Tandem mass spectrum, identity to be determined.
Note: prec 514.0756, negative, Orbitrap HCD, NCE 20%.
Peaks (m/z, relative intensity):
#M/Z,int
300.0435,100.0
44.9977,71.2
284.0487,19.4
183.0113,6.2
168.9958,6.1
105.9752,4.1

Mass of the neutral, [M+HCOO]- basis: 514.0756 - 44.9982 = 469.0774 Da
Formula: C22H19N3O5S2, +1.7 ppm, RDBE 15 (one of 190 candidates at 5 ppm).
Fragment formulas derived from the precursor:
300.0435 C14H10N3O3S-, loss of C9H10O4S
284.0487 C14H10N3O2S-, loss of C9H10O5S
183.0113 C8H7O3S-, loss of C15H13N3O4S
168.9958 C7H5O3S-, loss of C16H15N3O4S
105.9752 C5NS-, loss of C18H20N2O7S
Conclusion: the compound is COc1cc2ncn(-c3cc(OCc4ccccc4S(C)(=O)=O)c(C#N)s3)c2cc1OC, formula C22H19N3O5S2.
